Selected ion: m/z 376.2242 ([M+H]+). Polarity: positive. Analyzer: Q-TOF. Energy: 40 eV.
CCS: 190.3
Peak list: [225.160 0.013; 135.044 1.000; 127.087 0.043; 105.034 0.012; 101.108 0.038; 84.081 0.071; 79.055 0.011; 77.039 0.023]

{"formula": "C20H29N3O4", "smiles": "CCC(CC)C(=O)N1CCC(NC(=O)NCc2ccc3c(c2)OCO3)CC1"}
